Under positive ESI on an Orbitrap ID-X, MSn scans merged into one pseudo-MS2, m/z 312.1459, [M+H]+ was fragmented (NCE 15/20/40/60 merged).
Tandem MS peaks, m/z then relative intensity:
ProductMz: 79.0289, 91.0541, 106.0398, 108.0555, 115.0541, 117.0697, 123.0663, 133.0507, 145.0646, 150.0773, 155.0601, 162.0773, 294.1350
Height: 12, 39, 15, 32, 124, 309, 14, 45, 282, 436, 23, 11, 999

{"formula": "C16H17N5O2", "precursor_ion": "C16H18N5O2+", "smiles": "Cn1cnc2c(NCC3(O)CCOc4ccccc43)ncnc21"}
